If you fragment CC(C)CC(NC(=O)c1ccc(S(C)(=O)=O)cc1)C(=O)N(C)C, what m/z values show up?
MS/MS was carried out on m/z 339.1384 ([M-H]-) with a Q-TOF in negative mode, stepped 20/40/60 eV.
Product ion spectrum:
DOMINANT (over 30%): 155.0175 [C7H7O2S-] / 294.0810 [C14H16NO4S-] / 339.1390 [C16H23N2O4S-] | INTERMEDIATE (5 to 30%): 78.9868 [CH3O2S-] / 130.0301 / 131.0379 / 139.9946 [C6H4O2S-] / 179.0045 [C8H5NO2S-] / 194.0280 [C9H8NO2S-] / 215.0954 [C13H13NO2-] / 231.0901 / 250.0910 [C13H16NO2S-]
